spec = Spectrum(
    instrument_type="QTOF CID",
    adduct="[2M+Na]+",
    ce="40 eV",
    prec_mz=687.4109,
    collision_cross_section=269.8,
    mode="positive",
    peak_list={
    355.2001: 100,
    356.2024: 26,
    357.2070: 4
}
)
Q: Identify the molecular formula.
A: C19H28N2O3
